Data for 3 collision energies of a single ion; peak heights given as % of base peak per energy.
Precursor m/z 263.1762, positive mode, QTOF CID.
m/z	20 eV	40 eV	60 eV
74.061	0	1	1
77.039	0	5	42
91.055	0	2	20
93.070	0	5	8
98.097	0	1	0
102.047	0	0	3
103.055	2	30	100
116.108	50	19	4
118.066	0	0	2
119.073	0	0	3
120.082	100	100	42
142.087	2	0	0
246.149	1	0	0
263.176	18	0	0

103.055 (C8H7+) becomes the base peak at high energy, while 120.082 (C8H10N+) holds that role at low energy.
What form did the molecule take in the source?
[M+H]+
Which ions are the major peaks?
120.082 C8H10N+; 116.108 C6H14NO+; 103.055 C8H7+; 91.055 C7H7+; 77.039 C6H5+
Chemical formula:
C15H22N2O2
Structure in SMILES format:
CCC1CN(C(=O)C(N)Cc2ccccc2)CCO1
